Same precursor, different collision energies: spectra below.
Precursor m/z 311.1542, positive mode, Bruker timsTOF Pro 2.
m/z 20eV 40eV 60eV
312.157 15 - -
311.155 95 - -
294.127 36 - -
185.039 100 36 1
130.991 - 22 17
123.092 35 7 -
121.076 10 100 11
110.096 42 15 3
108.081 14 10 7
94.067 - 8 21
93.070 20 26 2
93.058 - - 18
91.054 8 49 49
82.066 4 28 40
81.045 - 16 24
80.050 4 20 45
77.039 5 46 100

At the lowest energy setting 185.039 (C7H9N2O2S+) is the base peak; at the highest, 77.039 (C6H5+) is.
{"adduct": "[M+H]+", "fragments": "294.127 C14H20N3O2S+, 185.039 C7H9N2O2S+, 130.991 C3H3N2O2S+, 123.092 C7H11N2+, 121.076 C7H9N2+, 110.096 C7H12N+, 108.081 C7H10N+, 94.067 C6H8N+", "formula": "C14H22N4O2S", "smiles": "NC1CC(NS(=O)(=O)c2cnn(CC3CC3)c2)C12CCC2"}
